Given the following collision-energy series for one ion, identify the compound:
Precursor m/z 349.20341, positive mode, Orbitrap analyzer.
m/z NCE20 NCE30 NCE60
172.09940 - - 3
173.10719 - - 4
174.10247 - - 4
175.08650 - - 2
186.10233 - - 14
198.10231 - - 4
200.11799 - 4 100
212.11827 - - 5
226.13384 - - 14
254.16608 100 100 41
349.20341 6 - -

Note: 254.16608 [C16H20N3+] is the top peak at low CE, replaced by 200.11799 [C12H14N3+] once the energy is high.
ADDUCT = [M+H]+
FRAGMENTS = 254.16608 C16H20N3+; 226.13384 C14H16N3+; 200.11799 C12H14N3+; 186.10233 C11H12N3+
FORMULA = C21H24N4O
SMILES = c1cnccc1OCC1CCCN(c2ccc3c(C)cc(C)nc3n2)C1
